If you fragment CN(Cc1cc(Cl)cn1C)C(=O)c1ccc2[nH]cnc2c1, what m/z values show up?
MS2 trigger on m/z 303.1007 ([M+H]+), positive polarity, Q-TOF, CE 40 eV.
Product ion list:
82.066/2 (C5H8N+)
92.050/12 (C6H6N+)
108.071/2
117.045/9 (C7H5N2+)
118.054/6
128.027/100 (C6H7ClN+)
145.040/50 (C8H5N2O+)
158.070/5 (C9H8N3+)
174.068/7
176.082/14 (C9H10N3O+)
